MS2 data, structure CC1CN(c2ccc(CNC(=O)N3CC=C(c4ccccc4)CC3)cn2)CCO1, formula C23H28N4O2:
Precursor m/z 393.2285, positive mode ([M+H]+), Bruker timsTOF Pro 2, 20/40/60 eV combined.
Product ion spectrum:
(393.2301 | 100) C23H29N4O2+
(176.0827 | 80) C9H10N3O+
(234.1246 | 77) C12H16N3O2+
(191.1178 | 24) C11H15N2O+
(134.0844 | 14) C8H10N2+
(190.0982 | 9) C10H12N3O+
